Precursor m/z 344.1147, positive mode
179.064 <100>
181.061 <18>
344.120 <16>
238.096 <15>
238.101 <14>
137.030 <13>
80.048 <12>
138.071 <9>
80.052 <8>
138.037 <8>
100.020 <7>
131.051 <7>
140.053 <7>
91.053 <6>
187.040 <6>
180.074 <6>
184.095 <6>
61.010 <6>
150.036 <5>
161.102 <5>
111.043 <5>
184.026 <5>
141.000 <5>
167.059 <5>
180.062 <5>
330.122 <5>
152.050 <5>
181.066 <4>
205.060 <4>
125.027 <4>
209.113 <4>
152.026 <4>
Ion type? [M+Na]+
Neutral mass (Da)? 321.1259
MolecularFormula: C14H19N5O2S
Fragment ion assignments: 238.101 C11H16N3OS+, 179.064 C9H11N2S+, 150.036 C8H8NS+, 140.053 C7H10NS+, 138.037 C7H8NS+, 80.048 C5H6N+
Q: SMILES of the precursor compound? CC(=O)NC1(c2nc(C)cs2)CCN(Cc2noc(C)n2)C1
So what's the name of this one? N-{1-[(5-methyl-1,2,4-oxadiazol-3-yl)methyl]-3-(4-methyl-1,3-thiazol-2-yl)pyrrolidin-3-yl}acetamide
Instrument: Bruker timsTOF Pro 2
Which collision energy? 20/40/60 eV combined
Collision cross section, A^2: 178.7
